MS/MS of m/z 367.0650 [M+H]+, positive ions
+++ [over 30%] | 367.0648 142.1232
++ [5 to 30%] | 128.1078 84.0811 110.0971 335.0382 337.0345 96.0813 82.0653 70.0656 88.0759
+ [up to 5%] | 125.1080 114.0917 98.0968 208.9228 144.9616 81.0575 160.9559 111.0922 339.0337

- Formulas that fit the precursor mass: C12H18F4O4S2 (-1.5 ppm), C14H20Cl2N2O3S (+1.5 ppm), C8H21Cl2N6O2PS (+4.3 ppm), C12H10N6O8 (+4.7 ppm); 163 CHNOPSFCl formulas within 10 ppm
- Which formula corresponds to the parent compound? C14H20Cl2N2O3S
- Interpreted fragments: 335.0382 C13H17Cl2N2O2S+, 142.1232 C8H16NO+, 128.1078 C7H14NO+, 110.0971 C7H12N+, 84.0811 C5H10N+
- Neutral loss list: CH4O (methanol) to 335.0382
- Annotated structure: N(CC1CCCN1CCOC)S(=O)(=O)c1c(Cl)cccc1Cl
- What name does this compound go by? 2,6-dichloro-N-{[1-(2-methoxyethyl)pyrrolidin-2-yl]methyl}benzene-1-sulfonamide
- MS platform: Bruker timsTOF Pro 2
- Which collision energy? 20/40/60 eV combined
- CCS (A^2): 173.6
